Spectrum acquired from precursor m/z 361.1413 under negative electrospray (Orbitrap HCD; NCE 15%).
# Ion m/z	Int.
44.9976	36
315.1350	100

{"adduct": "[M+HCOO]-", "formula": "C17H20N2O4", "fragments": "315.1350 C17H19N2O4-", "smiles": "CCCOc1cccc(C(=O)NCCNC(=O)c2ccco2)c1", "name": "N-{2-[(3-propoxybenzoyl)amino]ethyl}-2-furamide"}
